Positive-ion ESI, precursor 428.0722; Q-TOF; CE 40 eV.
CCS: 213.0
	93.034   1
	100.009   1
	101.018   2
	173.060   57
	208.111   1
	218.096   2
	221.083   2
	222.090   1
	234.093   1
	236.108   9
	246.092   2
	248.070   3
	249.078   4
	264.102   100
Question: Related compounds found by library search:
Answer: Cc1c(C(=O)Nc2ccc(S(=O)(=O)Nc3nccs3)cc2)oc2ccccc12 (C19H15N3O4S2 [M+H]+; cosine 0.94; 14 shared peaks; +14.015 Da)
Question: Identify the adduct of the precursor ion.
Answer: [M+H]+
Question: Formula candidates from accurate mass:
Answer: C20H17N3O4S2 (-2.6 ppm), C18H17ClF2N3O3P (-3.5 ppm), C18H20Cl2N3O3P (+7.0 ppm), C15H19ClFNO10 (-7.6 ppm); 261 CHNOPSFCl formulas within 10 ppm
Question: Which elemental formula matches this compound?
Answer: C20H17N3O4S2
Question: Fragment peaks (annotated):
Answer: 264.102 C17H14NO2+; 236.108 C16H14NO+; 173.060 C11H9O2+
Question: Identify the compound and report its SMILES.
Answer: Cc1ccc2oc(C(=O)Nc3ccc(S(=O)(=O)Nc4nccs4)cc3)c(C)c2c1
